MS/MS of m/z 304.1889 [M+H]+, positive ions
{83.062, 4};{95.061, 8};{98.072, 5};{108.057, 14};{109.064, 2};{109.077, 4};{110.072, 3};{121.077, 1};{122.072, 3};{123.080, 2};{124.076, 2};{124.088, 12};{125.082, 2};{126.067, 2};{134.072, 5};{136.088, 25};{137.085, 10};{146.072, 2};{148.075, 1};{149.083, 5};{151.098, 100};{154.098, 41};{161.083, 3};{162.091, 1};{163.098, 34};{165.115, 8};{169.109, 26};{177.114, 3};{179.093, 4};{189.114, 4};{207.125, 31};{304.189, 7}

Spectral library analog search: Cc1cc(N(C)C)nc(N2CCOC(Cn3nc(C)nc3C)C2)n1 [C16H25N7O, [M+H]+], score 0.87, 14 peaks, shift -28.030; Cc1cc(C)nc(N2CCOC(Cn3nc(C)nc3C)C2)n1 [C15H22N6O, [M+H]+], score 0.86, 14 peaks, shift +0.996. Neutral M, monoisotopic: 303.1808. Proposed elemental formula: C14H21N7O. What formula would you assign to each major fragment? 163.098 C8H11N4+; 154.098 C7H12N3O+; 151.098 C7H11N4+. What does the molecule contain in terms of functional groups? morpholine, pyrimidine. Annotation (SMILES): Cc1cc(N2CCOC(Cn3nc(C)nc3C)C2)nc(N)n1. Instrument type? Bruker timsTOF Pro 2. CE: 40 eV. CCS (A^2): 175.5.
